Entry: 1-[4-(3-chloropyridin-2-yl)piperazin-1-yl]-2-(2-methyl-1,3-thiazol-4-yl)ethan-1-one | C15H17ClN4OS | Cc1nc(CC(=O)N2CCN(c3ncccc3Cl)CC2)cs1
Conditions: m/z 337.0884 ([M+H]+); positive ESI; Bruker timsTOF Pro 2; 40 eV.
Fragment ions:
155.0374;1.00 [C7H8ClN2+],
112.0218;1.00 [C5H6NS+],
140.0167;0.73 [C6H6NOS+],
198.0795;0.20 [C9H13ClN3+],
70.9952;0.14,
183.0572;0.04,
139.0331;0.02 [C6H7N2S+],
129.0214;0.02 [C5H6ClN2+]
